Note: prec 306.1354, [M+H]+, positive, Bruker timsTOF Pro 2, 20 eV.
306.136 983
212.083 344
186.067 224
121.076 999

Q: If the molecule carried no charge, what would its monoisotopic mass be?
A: 305.1277
Q: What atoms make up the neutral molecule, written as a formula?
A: C17H15N5O
Q: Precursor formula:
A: C17H16N5O+
Q: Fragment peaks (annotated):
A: 212.083 C12H10N3O+, 186.067 C10H8N3O+, 121.076 C7H9N2+
Q: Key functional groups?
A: benzene ring, pyridine, furan, pyrimidine
Q: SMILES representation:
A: c1ccc(NCCNc2ncnc3c2oc2ccccc23)nc1
